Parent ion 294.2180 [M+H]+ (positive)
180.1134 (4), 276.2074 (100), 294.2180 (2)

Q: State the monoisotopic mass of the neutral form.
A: 293.2103
Q: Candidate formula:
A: C16H27N3O2
Q: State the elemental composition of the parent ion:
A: C16H28N3O2+
Q: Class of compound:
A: Organic acids and derivatives > Carboxylic acids and derivatives > Amino acids, peptides, and analogues
Q: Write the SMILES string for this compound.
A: CC1CCC(n2cnc(CC(CCCN)C(=O)O)c2)CC1
Q: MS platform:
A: Orbitrap ID-X
Q: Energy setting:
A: NCE 15%
